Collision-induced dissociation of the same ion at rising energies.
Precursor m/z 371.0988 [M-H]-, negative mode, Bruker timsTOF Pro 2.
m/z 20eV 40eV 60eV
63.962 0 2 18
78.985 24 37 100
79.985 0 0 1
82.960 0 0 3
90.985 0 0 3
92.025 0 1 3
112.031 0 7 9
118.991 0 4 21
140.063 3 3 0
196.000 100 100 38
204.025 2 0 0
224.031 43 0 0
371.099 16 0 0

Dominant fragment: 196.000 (C4H4F2N3O2S-) at low energy, 78.985 (CH3O2S-) at high energy.
Formula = C15H18F2N4O3S
Smiles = c1cc(C)cc(C)c1NC(=O)C(C)n1nc(C(F)F)c(S(C)(=O)=O)n1
Name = 2-[4-(difluoromethyl)-5-methanesulfonyl-2H-1,2,3-triazol-2-yl]-N-(2,4-dimethylphenyl)propanamide
